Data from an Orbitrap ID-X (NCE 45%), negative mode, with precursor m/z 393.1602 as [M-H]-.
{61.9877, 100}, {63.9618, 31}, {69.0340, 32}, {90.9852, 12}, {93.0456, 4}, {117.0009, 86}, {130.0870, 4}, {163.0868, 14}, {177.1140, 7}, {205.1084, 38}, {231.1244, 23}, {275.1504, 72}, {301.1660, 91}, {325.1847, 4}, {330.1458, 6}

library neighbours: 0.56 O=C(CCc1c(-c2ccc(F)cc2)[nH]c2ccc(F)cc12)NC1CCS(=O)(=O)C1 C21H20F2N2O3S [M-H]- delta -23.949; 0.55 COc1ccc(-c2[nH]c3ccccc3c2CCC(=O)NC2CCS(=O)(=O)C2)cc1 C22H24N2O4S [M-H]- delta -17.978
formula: C18H26N4O4S
groups: amide; sulfone; tertiary amine; pyridine; piperazine
smiles: CC(C)C(=O)Nc1cc(C(=O)N2CCN(C3CCS(=O)(=O)C3)CC2)ccn1
